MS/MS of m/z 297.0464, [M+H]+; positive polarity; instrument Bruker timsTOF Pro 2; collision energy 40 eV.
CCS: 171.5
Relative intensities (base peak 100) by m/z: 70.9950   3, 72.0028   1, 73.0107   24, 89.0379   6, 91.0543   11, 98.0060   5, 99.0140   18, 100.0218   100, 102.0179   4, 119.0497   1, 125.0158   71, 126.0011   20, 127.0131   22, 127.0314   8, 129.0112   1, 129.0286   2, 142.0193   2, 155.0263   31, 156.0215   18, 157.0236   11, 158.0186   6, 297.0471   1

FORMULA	C13H13ClN2O2S
SMILES	COc1ccc(Cl)cc1CNC(=O)c1scnc1C
NAME	N-[(5-chloro-2-methoxyphenyl)methyl]-4-methyl-1,3-thiazole-5-carboxamide
